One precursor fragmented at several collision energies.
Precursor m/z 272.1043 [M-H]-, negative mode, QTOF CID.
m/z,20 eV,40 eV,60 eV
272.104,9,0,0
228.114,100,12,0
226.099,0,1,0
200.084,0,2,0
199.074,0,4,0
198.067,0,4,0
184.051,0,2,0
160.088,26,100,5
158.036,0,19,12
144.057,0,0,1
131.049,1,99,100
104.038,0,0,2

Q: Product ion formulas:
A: 228.114 C13H14N3O-; 160.088 C9H10N3-; 158.036 C8H4N3O-
Q: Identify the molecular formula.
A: C14H15N3O3
Q: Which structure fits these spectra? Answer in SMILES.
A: C(=O)(Nc1ccc2cnn(CC)c2c1)C1(C(=O)O)CC1
